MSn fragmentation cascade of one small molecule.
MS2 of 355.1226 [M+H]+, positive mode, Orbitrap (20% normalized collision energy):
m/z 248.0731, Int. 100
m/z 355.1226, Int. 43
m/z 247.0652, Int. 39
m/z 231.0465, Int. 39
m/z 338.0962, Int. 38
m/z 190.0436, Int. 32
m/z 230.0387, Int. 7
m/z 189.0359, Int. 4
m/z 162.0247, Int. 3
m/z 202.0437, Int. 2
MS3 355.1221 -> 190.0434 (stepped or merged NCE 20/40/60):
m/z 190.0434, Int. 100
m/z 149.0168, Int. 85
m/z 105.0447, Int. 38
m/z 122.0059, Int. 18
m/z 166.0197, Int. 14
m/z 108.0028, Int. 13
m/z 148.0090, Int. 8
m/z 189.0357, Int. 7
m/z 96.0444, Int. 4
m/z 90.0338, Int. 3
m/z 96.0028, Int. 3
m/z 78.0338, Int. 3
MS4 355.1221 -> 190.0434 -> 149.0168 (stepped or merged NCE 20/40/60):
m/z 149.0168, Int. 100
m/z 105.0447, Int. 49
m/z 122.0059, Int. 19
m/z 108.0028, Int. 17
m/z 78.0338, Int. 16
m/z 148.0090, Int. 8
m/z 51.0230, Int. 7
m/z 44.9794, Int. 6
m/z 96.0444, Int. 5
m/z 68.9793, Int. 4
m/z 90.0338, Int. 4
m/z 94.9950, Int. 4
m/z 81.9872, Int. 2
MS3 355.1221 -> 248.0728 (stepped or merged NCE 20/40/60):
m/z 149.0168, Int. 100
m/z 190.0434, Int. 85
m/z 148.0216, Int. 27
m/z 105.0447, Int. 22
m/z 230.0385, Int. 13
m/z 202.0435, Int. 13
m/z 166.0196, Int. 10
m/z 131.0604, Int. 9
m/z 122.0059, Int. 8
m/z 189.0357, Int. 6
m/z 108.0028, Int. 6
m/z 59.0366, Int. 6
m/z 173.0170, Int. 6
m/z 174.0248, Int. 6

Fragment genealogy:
C18H19N4O2S+ -(C9H11NO2)-> C9H8N3S+ -(C2H3N)-> C7H5N2S+
formula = C18H18N4O2S
name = A2ti-2
smiles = Cc1ccccc1OCc1nnc(SCC(N)=O)n1-c1ccccc1
